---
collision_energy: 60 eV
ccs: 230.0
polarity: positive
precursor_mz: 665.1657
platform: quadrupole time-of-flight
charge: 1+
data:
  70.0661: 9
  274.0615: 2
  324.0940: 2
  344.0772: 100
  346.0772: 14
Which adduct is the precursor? [2M+Na]+. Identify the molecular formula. C15H16ClN3O3. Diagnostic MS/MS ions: 70.0661 = pyrrolinium (proline/pyrrolidine immonium). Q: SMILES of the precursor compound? c1(C2CCCN2C(=O)CCOc2cccc(Cl)c2)ncon1.
